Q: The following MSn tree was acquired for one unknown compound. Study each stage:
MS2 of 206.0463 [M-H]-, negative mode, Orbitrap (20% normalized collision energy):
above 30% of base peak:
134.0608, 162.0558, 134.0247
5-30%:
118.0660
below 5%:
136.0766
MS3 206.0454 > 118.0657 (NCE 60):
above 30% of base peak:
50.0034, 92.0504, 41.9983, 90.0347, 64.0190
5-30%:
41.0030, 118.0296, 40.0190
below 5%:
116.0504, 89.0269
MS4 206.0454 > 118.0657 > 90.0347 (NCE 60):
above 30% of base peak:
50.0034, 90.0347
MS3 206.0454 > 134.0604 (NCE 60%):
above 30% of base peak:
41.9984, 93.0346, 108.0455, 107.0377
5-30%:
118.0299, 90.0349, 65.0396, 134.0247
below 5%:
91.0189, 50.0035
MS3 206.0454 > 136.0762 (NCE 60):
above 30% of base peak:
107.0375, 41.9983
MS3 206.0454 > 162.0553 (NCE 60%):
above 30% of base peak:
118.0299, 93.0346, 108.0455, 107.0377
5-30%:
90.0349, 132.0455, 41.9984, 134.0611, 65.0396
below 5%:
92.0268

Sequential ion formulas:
C10H8NO4- -(C2O4)-> C8H8N- -(C2H4)-> C6H4N-
C10H8NO4- -(C2O3)-> C8H8NO-
C10H8NO4- -(CO2)-> C9H8NO2-
1. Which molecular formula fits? C10H9NO4
2. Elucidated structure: CC(C(=O)O)n1c(=O)oc2ccccc21
